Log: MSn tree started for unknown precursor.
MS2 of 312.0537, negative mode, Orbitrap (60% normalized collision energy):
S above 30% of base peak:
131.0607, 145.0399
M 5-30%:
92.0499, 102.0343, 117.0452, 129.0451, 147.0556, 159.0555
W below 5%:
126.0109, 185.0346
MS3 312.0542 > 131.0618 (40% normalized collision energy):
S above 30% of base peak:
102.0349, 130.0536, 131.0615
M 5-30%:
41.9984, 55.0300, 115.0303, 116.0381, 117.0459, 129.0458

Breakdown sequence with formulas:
C16H11ClN3O2- -(C8H4ClNO2)-> C8H7N2-
{"adduct": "[M-H]-", "formula": "C16H12ClN3O2", "smiles": "O=C(Cn1c(=O)cnc2ccccc21)Nc1ccc(Cl)cc1"}
